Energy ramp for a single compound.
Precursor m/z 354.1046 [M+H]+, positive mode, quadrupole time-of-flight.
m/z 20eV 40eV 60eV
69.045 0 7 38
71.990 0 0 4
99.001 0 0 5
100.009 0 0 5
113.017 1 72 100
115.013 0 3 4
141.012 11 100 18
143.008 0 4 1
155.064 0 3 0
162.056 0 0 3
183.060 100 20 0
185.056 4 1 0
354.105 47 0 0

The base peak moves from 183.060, C8H11N2OS+, at the lowest energy to 113.017, C4H5N2S+, at the highest.
{"fragments": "183.060 C8H11N2OS+, 141.012 C5H5N2OS+, 113.017 C4H5N2S+, 69.045 C3H5N2+", "formula": "C16H20ClN3O2S", "smiles": "COc1cc(Cl)c(C)cc1NC(=O)CSc1nccn1C(C)C"}
